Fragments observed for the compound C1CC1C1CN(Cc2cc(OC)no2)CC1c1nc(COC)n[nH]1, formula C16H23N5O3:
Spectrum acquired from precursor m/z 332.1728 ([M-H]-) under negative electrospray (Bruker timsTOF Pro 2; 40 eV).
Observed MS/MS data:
           Ion m/z relative abundance                ion
========================================================
           107.049                  8
           108.059                 14
           122.038                  6           C5H4N3O-
           138.067                 80           C6H8N3O-
           178.094                 26
           178.100                 23          C9H12N3O-
           191.106                  3
           192.113                 10         C10H14N3O-
           219.124                 18         C11H15N4O-
           221.141                100         C11H17N4O-
           233.139                  8         C12H17N4O-
